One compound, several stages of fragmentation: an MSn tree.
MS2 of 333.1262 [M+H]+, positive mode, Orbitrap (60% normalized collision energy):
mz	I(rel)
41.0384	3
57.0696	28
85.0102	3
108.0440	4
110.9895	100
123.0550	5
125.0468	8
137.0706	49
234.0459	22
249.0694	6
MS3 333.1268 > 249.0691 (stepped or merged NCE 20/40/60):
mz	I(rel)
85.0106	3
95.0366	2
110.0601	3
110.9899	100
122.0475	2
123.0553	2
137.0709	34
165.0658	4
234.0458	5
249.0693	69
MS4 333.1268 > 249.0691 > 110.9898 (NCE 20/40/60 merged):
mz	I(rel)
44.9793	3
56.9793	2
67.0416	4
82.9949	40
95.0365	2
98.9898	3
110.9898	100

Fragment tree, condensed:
C17H21N2O3S+ -(C5H8O)-> C12H13N2O2S+ -(C7H10N2O)-> C5H3OS+
{"formula": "C17H20N2O3S", "smiles": "CCCCC(=O)Nc1ccc(NC(=O)c2cccs2)cc1OC"}
